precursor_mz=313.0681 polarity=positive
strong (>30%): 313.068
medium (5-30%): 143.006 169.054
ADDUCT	[M+H]+
NEUTRAL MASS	312.0612
FORMULA	C13H14ClFN4S
GROUPS	tertiary amine, benzene ring, piperazine, aryl fluoride, aryl chloride
SMILES	Fc1cccc(Cl)c1CN1CCN(c2cnsn2)CC1
INSTRUMENT	Orbitrap ID-X
COLLISION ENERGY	NCE 20
